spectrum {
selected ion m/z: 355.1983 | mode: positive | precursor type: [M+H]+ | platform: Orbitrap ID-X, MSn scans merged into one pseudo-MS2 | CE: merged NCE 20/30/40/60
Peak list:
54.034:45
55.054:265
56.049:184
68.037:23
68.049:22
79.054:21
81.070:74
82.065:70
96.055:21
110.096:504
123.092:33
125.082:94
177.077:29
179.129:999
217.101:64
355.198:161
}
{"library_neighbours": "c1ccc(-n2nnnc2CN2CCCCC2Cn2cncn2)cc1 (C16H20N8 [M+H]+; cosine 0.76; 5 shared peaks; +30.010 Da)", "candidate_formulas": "C22H24F2N2 (+0.8 ppm), C17H22N8O (-1.8 ppm), C19H31ClN2S (+3.9 ppm); 20 CHNOPSFCl formulas within 5 ppm", "formula": "C17H22N8O", "smiles": "C(CN1CCC(Oc2ncc(-c3cnn(C)c3)cn2)CC1)n1nccn1", "name": "5-(1-methyl-1H-pyrazol-4-yl)-2-({1-[2-(2H-1,2,3-triazol-2-yl)ethyl]piperidin-4-yl}oxy)pyrimidine"}
